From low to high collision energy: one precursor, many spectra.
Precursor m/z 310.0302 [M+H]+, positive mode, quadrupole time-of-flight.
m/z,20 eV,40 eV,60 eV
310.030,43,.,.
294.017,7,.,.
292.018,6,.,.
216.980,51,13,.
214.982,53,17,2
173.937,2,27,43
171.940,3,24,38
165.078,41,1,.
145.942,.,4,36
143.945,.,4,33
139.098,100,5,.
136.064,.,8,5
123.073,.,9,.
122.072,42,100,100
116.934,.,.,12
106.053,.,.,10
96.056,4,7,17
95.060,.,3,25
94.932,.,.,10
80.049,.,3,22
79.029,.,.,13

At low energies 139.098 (C6H11N4+) dominates the spectrum; 122.072 (C6H8N3+) does so at high energies.
Question: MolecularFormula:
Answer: C11H12BrN5O
Question: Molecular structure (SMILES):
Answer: O=C(NCCNc1ncccn1)c1cc(Br)c[nH]1
Question: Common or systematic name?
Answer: 4-bromo-N-{2-[(pyrimidin-2-yl)amino]ethyl}-1H-pyrrole-2-carboxamide
